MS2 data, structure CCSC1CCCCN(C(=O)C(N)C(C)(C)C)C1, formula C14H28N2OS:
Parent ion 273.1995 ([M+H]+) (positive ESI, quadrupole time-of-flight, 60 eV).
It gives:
69.0703 = 75; 70.0657 = 103; 71.0732 = 99; 77.0392 = 95; 79.0548 = 450; 81.0707 = 595; 86.0970 = 1000; 98.0972 = 338
